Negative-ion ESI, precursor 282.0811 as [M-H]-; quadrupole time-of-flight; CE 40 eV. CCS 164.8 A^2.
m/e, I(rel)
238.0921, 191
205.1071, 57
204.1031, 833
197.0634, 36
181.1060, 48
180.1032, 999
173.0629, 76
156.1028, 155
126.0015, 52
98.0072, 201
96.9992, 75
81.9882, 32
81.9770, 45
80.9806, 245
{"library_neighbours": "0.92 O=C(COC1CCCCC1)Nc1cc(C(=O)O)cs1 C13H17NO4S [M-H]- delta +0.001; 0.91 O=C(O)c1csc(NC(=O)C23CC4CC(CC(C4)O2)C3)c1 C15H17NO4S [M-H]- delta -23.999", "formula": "C13H17NO4S", "fragments": "238.0921 C12H16NO2S-, 98.0072 C4H4NS-, 80.9806 C4HS-", "smiles": "CC(C)C1CCOC1C(=O)Nc1cc(C(=O)O)cs1", "name": "rac-5-[(2R,3R)-3-(propan-2-yl)oxolane-2-amido]thiophene-3-carboxylic acid"}
